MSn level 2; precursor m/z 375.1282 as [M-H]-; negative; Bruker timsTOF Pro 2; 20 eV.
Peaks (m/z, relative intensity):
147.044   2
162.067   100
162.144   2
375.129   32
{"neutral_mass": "376.1347", "precursor_ion": "C18H17F2N4O3-", "fragments": "162.067 C8H8N3O-", "formula": "C18H18F2N4O3", "rdbe": "11", "groups": "urea; benzene ring; furan; pyrazole", "name": "1-{[3-(2,2-difluoroethoxy)phenyl]methyl}-3-[3-(furan-2-yl)-1-methyl-1H-pyrazol-5-yl]urea", "smiles": "Cn1nc(-c2ccco2)cc1NC(=O)NCc1cccc(OCC(F)F)c1"}
